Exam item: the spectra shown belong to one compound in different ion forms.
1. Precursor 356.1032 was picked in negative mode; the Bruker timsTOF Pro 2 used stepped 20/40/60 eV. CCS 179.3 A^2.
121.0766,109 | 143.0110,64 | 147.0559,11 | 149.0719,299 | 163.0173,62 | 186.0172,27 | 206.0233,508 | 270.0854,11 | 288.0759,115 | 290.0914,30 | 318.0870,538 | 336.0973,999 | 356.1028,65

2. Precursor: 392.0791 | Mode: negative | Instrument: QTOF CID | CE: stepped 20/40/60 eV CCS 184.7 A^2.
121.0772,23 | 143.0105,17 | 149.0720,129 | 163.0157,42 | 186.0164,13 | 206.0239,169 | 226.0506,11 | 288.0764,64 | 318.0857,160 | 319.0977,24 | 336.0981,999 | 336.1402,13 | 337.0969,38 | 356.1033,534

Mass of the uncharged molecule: 357.1105 from 356.1032 as [M-H]-; 357.1097 from 392.0791 as [M+Cl]-.
{"formula": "C16H15F4N3O2", "fragments": "from the [M+Cl]- precursor, 356.1033 C16H14F4N3O2-, 336.0981 C16H13F3N3O2-, 318.0857 C16H11F3N3O-, 206.0239 C8H4F4NO-, 149.0720 C8H9N2O-", "smiles": "Cc1c[nH]c(C2(NC(=O)c3cccc(C(F)(F)F)c3F)CCOC2)n1"}
